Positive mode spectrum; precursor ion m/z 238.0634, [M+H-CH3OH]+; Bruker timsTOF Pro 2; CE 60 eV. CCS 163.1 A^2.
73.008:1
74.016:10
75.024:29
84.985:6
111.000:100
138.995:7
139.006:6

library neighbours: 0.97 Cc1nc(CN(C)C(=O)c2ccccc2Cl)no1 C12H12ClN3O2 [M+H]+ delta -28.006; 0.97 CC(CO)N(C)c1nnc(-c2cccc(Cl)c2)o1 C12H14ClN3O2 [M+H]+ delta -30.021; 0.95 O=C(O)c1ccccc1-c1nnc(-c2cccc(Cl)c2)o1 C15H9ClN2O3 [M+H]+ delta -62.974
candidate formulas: C8H13F2N3O5 (0.0 ppm), C13H16ClNO3 (+1.7 ppm), C10H17ClFNO4 (-2.5 ppm), C11H15N3O3S (-4.0 ppm), C6H10F3N7O2 (-9.2 ppm); 24 CHNOPSFCl formulas within 10 ppm
formula: C13H16ClNO3
smiles: COC(=O)C(C)(C)CNC(=O)c1cccc(Cl)c1
